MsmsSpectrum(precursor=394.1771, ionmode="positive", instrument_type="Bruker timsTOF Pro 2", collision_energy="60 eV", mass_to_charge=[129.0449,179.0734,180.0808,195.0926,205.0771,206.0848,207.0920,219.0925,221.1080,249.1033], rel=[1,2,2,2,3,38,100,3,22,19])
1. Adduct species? [M+H]+
2. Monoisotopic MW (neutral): 393.1689
3. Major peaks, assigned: 249.1033 C16H13N2O+; 221.1080 C15H13N2+; 207.0920 C14H11N2+; 206.0848 C14H10N2+
4. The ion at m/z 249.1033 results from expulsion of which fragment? C6H11NO3
5. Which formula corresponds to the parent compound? C22H23N3O4
6. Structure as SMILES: O=C(O)CC1CN(C(=O)CCc2nc3ccccc3n2-c2ccccc2)CCO1
7. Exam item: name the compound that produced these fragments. 2-{4-[3-(1-phenyl-1H-1,3-benzodiazol-2-yl)propanoyl]morpholin-2-yl}acetic acid
